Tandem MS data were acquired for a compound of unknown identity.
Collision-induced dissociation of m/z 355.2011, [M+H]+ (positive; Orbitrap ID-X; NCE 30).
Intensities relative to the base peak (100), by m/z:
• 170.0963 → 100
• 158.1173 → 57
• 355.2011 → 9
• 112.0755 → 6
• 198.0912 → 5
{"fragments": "198.0912 C13H12NO+, 170.0963 C12H12N+, 158.1173 C8H16NO2+, 112.0755 C6H10NO+", "formula": "C21H26N2O3", "groups": "ester, amide, benzene ring, piperidine", "name": "ETHYL 1-{2-[1-(4-METHYLPHENYL)-1H-PYRROL-2-YL]ACETYL}PIPERIDINE-4-CARBOXYLATE", "smiles": "CCOC(=O)C1CCN(C(=O)Cc2cccn2-c2ccc(C)cc2)CC1"}
